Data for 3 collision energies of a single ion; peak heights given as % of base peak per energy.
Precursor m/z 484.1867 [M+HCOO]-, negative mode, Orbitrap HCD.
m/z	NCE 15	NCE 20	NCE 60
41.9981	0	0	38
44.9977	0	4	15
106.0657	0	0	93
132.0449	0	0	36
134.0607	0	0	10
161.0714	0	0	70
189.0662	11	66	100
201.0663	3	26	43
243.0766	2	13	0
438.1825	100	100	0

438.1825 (C27H24N3O3-) dominates at low energy and 189.0662 (C10H9N2O2-) at high energy.
1. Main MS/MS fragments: 438.1825 C27H24N3O3-; 243.0766 C13H11N2O3-; 201.0663 C11H9N2O2-; 189.0662 C10H9N2O2-; 161.0714 C9H9N2O-; 132.0449 C8H6NO-; 106.0657 C7H8N-; 41.9981 CNO-
2. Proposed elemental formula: C27H25N3O3
3. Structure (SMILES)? Cc1cccc(N2C(=O)NC(CCC(=O)N3Cc4ccccc4-c4ccccc4C3)C2=O)c1
